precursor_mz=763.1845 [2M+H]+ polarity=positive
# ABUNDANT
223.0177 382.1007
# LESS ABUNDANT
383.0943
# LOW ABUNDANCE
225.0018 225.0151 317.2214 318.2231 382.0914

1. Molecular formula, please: C18H15N5O3S
2. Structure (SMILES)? CS(=O)(=O)c1nc(C(=O)Nc2cccc(-c3cn[nH]c3)c2)c2ccccn12
3. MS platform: Bruker timsTOF Pro 2
4. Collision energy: 40 eV
5. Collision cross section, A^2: 286.1
